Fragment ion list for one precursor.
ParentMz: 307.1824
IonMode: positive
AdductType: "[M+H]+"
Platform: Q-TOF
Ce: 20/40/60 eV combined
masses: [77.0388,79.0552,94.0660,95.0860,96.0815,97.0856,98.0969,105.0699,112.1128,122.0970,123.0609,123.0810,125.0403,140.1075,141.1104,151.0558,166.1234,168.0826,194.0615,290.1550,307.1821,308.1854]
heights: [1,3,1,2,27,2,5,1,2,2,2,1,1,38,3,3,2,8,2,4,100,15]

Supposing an [M+H]+ ion, M works out to 307.1824 - 1.0073 = 306.1751 Da.
Of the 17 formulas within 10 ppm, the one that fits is C17H23FN2O2 (+2.5 ppm, RDBE 7).
Diagnostic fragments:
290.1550 C17H21FNO2+, loss of ammonia (H3N)
168.0826 C9H11FNO+, loss of C8H13NO
140.1075 C8H14NO+, loss of C9H10FNO
98.0969 C6H12N+, loss of C11H12FNO2
96.0815 C6H10N+, loss of C11H14FNO2
Compound: O=C(CC1CCCNCC1)N1CCOc2cc(F)ccc2C1; Formula: C17H23FN2O2
